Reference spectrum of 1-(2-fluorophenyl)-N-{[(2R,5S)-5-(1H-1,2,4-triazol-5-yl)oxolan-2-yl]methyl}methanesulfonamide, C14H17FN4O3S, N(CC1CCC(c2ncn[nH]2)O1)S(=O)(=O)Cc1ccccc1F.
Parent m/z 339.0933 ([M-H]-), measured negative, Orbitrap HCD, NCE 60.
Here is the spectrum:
63.962 14 O2S-
68.025 7 C2H2N3-
78.973 2 HNO2S-
82.041 3 C3H4N3-
92.050 3
94.041 12 C4H4N3-
108.057 100 C5H6N3-
109.046 3 C7H6F-
116.051 3
120.046 6
167.094 50 C7H11N4O-
168.013 2 C7H6NO2S-
